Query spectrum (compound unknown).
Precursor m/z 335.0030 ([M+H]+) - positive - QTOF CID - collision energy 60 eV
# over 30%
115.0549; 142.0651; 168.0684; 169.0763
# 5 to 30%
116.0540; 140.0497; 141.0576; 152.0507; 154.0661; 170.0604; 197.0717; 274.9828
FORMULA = C14H11BrN2O3
SMILES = O=C(O)COc1ccc(C=Cc2ccncn2)cc1Br
NAME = 2-{2-bromo-4-[2-(pyrimidin-4-yl)ethenyl]phenoxy}acetic acid
